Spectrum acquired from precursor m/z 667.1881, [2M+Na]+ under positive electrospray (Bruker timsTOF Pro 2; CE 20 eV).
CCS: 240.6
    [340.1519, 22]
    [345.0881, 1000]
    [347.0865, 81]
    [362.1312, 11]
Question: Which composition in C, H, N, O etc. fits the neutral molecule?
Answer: C15H18N2O4S
Question: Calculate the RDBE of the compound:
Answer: 8
